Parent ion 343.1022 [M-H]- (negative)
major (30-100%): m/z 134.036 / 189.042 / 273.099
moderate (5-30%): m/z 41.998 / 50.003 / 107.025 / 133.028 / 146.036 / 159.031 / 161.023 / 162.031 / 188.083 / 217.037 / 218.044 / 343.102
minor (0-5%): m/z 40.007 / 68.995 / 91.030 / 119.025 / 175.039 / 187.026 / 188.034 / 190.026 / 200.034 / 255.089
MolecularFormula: C14H15F3N4O3. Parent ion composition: C14H14F3N4O3-. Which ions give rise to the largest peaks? 273.099 C13H13N4O3-, 217.037 C9H5N4O3-, 189.042 C8H5N4O2-, 146.036 C7H4N3O-, 134.036 C6H4N3O-, 133.028 C6H3N3O-, 50.003 C3N-, 41.998 CNO-. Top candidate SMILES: CC1(C)CN(C(=O)c2cnc3[nH]c(=O)[nH]c3c2)CC(C(F)(F)F)O1. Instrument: Orbitrap ID-X, MSn scans merged into one pseudo-MS2. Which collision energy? stepped or merged NCE 20/40/60.
